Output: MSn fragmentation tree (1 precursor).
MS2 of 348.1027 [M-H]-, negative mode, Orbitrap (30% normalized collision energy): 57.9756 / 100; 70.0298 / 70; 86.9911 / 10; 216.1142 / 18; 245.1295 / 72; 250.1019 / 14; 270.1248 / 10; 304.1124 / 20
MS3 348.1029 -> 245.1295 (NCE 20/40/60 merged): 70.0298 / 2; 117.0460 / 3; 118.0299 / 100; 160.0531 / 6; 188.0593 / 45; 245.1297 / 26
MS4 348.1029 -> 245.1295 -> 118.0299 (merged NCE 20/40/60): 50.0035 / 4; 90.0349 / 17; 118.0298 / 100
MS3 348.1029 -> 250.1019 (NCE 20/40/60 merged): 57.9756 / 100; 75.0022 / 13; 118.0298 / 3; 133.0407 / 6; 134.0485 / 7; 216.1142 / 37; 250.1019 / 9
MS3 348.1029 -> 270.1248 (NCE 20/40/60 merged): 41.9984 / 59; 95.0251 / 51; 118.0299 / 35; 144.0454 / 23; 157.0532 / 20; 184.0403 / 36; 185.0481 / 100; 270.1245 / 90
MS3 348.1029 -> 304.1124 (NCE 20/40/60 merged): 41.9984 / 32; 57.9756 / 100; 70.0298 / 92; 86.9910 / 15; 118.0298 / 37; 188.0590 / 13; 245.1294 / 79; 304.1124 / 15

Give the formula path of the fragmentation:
C16H18N3O4S- -(C4H2O3)-> C12H16N3OS-
C16H18N3O4S- -(CH2O2S)-> C15H16N3O2-
C16H18N3O4S- -(CO2)-> C15H18N3O2S-
FORMULA	C16H19N3O4S
SMILES	N(=Cc1ccc(OCCCC)cc1)NC1=NC(=O)C(CC(=O)O)S1
